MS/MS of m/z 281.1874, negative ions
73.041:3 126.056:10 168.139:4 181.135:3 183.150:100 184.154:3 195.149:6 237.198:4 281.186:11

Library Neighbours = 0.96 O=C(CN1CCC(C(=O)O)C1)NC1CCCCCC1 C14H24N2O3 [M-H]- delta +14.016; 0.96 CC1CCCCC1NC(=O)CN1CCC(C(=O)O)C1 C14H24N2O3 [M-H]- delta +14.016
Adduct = [M-H]-
Formula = C15H26N2O3
Fragments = 237.198 C14H25N2O-, 195.149 C11H19N2O-, 183.150 C10H19N2O-, 168.139 C10H18NO-, 126.056 C6H8NO2-
Neutral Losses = CO2 (carbon dioxide) to 237.198
Smiles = CC1CCCC(NC(=O)CN2CCC(C(=O)O)C2)C1C
Instrument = Bruker timsTOF Pro 2
Collision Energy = 40 eV
Ccs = 172.0
